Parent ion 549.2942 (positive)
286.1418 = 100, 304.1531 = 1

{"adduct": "[2M+Na]+", "formula": "C15H21NO3", "instrument": "Bruker timsTOF Pro 2", "collision_energy": "stepped 20/40/60 eV", "ccs": "243.7"}
